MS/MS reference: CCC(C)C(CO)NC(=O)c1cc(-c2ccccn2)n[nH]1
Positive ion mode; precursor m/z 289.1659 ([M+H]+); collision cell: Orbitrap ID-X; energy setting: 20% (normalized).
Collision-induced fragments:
strong (>30%): 189.0774 [C9H9N4O+] 190.0613 289.1662 [C15H21N4O2+]
medium (5-30%): 83.0856 [C6H11+] 100.1121 [C6H14N+] 171.0668 [C9H7N4+] 172.0509 [C9H6N3O+] 271.1557 [C15H19N4O+]
weak (<5%): 55.0543 [C4H7+] 201.0774 [C10H9N4O+]
